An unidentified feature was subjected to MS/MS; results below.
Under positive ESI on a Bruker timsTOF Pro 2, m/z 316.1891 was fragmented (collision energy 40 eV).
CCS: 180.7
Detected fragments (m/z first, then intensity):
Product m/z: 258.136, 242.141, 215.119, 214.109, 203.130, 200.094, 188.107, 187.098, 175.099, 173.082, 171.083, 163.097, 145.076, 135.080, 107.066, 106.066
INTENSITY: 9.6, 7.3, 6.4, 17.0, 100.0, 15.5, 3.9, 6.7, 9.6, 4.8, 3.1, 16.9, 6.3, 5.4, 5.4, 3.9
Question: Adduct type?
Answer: [M+H]+
Question: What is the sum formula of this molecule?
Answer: C15H21N7O
Question: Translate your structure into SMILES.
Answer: COC1CN(c2cc(NC3CC3)ncn2)CC1c1cn(C)nn1
